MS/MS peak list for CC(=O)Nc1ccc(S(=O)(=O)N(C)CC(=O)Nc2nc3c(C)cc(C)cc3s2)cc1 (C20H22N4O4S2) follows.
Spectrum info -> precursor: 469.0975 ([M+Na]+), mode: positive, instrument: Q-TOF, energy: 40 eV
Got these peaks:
270.067[100] C12H13N3NaOS+
110.021[21]
248.086[18]
469.096[14] C20H22N4NaO4S2+
291.041[13] C11H12N2NaO4S+
222.018[11]
204.007[9]
271.079[7]
256.053[7]
271.065[5]
292.049[4]
179.060[4]
Collision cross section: 201.9
